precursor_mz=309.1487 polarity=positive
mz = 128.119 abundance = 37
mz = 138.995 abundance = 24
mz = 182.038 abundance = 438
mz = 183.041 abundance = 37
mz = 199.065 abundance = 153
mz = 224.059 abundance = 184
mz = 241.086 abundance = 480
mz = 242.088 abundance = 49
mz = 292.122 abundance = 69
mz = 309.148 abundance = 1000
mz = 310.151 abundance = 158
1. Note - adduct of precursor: [M+H]+
2. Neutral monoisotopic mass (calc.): 308.1404
3. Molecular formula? C15H21ClN4O
4. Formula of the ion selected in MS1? C15H22ClN4O+
5. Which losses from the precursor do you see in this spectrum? H3N (ammonia) to 292.122
6. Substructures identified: amide; guanidine; benzene ring; aryl chloride
7. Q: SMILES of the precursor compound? CC(NC(N)=NCCNC(=O)c1ccc(Cl)cc1)C1CC1
8. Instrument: Bruker timsTOF Pro 2
9. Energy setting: 20 eV
10. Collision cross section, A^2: 179.6
